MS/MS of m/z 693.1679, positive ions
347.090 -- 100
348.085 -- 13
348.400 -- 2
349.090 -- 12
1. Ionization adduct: [2M+H]+
2. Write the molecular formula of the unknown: C14H14ClF3N4O
3. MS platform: Bruker timsTOF Pro 2
4. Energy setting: 40 eV
5. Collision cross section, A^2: 225.6
